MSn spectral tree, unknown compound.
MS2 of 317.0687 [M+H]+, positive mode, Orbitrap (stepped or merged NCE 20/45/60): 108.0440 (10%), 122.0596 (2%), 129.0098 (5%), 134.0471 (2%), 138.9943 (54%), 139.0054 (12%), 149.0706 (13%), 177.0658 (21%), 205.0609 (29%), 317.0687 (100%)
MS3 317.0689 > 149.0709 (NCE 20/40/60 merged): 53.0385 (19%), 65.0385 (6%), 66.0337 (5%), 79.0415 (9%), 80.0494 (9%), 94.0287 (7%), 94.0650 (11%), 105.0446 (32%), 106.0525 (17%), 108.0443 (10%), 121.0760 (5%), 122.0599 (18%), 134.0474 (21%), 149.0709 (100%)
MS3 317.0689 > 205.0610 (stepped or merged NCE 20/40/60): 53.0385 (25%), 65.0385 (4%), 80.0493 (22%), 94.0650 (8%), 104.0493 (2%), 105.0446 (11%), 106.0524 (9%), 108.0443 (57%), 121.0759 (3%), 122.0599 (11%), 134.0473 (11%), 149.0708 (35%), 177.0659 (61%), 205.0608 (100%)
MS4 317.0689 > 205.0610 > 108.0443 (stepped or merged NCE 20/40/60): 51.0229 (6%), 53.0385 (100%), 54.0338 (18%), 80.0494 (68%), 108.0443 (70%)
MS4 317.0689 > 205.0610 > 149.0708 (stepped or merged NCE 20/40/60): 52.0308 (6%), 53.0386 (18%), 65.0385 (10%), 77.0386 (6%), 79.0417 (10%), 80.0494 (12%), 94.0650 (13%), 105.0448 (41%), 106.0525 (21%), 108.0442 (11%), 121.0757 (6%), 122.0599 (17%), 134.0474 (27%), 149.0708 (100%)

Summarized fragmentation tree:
C16H14ClN2O3+ -(C8H5ClO2)-> C8H9N2O+
C16H14ClN2O3+ -(C6H5Cl)-> C10H9N2O3+ -(C2O2)-> C8H9N2O+
Candidate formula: C16H13ClN2O3. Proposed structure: COc1cc(C)c2c(N)c(C(=O)c3ccc(Cl)cc3)oc2n1.
